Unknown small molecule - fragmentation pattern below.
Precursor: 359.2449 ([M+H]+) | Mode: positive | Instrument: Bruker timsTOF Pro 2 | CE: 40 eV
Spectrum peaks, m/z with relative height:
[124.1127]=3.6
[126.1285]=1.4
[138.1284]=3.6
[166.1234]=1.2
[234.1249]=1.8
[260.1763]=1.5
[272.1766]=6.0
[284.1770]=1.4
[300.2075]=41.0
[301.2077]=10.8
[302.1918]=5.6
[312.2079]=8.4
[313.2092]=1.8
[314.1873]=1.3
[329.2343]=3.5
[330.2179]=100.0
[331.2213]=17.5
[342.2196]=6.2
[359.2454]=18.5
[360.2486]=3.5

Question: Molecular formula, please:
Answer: C20H30N4O2
Question: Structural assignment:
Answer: O=C(Cn1cnc2c1CCNC21CCOCC1)N1CCC2(CCC2)CC1
